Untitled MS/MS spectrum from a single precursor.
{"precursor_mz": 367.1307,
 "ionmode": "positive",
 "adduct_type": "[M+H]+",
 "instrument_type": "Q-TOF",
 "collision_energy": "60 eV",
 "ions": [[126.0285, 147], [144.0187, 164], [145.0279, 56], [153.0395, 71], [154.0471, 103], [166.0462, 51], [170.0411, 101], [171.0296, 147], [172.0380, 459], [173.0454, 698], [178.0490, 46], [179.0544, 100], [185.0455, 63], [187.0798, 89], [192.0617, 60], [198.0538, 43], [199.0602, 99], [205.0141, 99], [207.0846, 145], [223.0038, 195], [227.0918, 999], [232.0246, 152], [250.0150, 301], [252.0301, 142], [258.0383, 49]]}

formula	C15H21F3N2O3S
smiles	CS(=O)(=O)c1ccc(N2CCC(NCCO)CC2)c(C(F)(F)F)c1
